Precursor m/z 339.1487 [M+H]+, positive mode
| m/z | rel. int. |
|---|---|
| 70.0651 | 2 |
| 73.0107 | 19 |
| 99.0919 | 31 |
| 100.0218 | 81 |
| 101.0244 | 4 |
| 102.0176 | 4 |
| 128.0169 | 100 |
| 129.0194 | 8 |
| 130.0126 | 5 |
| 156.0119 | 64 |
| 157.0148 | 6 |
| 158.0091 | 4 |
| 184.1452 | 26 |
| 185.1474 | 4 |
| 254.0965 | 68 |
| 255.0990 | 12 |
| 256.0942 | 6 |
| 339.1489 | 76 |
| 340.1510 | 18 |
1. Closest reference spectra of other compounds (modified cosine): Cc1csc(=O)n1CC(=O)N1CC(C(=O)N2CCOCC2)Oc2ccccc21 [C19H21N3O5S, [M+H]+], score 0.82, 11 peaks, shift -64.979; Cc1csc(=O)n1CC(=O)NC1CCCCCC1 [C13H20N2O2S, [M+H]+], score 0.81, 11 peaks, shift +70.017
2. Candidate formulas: C15H22N4O3S (+0.5 ppm), C15H19F5N2O (-1.0 ppm), C15H25ClF2N2S (+5.7 ppm), C8H22F3N6O3P (-8.5 ppm), C11H23F4N2O3P (+9.4 ppm); 52 CHNOPSFCl formulas within 10 ppm
3. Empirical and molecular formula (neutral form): C15H22N4O3S
4. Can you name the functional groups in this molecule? amide, tertiary amine, piperazine, thiazole
5. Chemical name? N-cyclopropyl-2-{4-[2-(4-methyl-2-oxo-2,3-dihydro-1,3-thiazol-3-yl)acetyl]piperazin-1-yl}acetamide
6. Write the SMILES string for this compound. Cc1csc(=O)n1CC(=O)N1CCN(CC(=O)NC2CC2)CC1
7. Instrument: Bruker timsTOF Pro 2
8. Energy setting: stepped 20/40/60 eV
9. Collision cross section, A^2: 178.5
